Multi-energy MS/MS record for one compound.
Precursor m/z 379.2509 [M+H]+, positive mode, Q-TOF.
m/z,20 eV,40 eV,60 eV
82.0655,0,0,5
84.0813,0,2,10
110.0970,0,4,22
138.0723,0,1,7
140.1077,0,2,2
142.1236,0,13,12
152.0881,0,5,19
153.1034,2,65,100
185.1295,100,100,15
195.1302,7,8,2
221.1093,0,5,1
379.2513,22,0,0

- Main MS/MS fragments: 185.1295 C9H17N2O2+, 152.0881 C9H11FN+, 142.1236 C8H16NO+, 110.0970 C7H12N+
- Identify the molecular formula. C20H31FN4O2
- Any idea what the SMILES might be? COCCN1CCC(NC(=O)N2CCN(c3ccccc3F)CC2C)CC1
- Name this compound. 4-(2-fluorophenyl)-N-[1-(2-methoxyethyl)piperidin-4-yl]-2-methylpiperazine-1-carboxamide
